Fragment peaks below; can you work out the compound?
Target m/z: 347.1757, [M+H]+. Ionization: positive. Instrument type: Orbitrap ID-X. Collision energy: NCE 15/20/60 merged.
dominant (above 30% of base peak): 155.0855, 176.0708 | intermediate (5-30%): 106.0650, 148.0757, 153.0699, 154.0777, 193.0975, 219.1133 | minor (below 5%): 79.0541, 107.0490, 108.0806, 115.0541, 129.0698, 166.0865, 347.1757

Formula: C22H22N2O2
Name: PLpro inhibitor
Smiles: CC(=O)Nc1ccc(C)c(C(=O)NC(C)c2cccc3ccccc23)c1
